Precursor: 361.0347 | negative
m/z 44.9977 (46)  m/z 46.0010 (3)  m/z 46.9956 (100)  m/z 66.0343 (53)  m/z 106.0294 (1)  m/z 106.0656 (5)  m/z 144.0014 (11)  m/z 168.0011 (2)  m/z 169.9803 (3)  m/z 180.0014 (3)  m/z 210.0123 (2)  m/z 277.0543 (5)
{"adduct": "[M+Cl]-", "candidate_formulas": "C15H16ClFN2OS (-0.9 ppm), C11H14F3N2O4P (+3.0 ppm), C17H20Cl2S (-3.0 ppm); 44 CHNOPSFCl formulas within 5 ppm", "formula": "C15H16ClFN2OS", "precursor_ion": "C15H16Cl2FN2OS-", "fragments": "277.0543 C14H11ClFN2O-, 106.0656 C7H8N-, 66.0343 C4H4N-, 46.9956 CH3S-", "smiles": "CSCCC(C(=O)Nc1ccc(F)c(Cl)c1)n1cccc1", "instrument": "Orbitrap ID-X", "collision_energy": "NCE 60"}
